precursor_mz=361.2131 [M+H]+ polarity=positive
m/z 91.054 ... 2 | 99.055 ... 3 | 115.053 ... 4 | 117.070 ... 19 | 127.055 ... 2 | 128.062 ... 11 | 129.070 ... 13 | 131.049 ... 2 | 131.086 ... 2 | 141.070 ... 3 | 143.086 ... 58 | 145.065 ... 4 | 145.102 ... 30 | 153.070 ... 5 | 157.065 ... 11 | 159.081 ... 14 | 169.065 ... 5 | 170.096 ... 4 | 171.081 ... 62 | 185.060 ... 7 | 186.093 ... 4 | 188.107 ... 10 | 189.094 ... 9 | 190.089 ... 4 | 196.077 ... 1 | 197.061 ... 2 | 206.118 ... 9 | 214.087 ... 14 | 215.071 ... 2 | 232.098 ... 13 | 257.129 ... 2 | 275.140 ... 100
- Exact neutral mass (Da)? 360.2049
- Formulas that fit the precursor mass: C15H31F3N2O2S (0.0 ppm), C13H25F5N6 (-0.7 ppm), C20H28N2O4 (+2.5 ppm), C25H28O2 (-8.6 ppm), C16H24N8O2 (+10.0 ppm); 40 CHNOPSFCl formulas within 10 ppm
- MolecularFormula: C20H28N2O4
- Formula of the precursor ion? C20H29N2O4+
- Annotation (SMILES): O=C(O)c1ccccc1C1CCN(C(=O)NCCOC2CCCC2)CC1
- MS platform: Bruker timsTOF Pro 2
- Energy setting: 40 eV
- CCS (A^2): 193.4
